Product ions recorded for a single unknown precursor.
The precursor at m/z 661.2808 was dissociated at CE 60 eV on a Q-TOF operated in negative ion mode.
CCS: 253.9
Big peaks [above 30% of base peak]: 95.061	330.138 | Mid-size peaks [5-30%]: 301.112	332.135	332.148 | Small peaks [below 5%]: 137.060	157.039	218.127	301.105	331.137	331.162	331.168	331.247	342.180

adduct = [2M-H]-
neutral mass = 331.1451
fragments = 330.138 C18H21ClN3O-, 301.112 C17H18ClN2O-, 95.061 C5H7N2-
formula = C18H22ClN3O
rdbe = 9
groups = amide, benzene ring, pyrazole, aryl chloride
smiles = C1CCC(NC(=O)Cc2cc(C)[nH]n2)(c2ccc(Cl)cc2)CC1
name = N-[1-(4-chlorophenyl)cyclohexyl]-2-(5-methyl-1H-pyrazol-3-yl)acetamide
